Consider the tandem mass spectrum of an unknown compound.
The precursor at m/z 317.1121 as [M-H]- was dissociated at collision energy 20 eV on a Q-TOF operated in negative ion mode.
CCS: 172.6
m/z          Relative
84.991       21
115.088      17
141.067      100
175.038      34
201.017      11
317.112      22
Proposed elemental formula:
C14H17F3N2O3
Propose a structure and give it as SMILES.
CC(C)NC(=O)CNC(=O)Cc1ccc(OC(F)(F)F)cc1
